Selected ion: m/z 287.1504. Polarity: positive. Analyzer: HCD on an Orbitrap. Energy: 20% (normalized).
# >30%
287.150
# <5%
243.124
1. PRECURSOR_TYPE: [M+H]+
2. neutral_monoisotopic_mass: 286.1430
3. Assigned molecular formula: C15H18N4O2
4. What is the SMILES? c1(N2CCOCC2)cc(-c2noc(C3(C)CC3)n2)ccn1
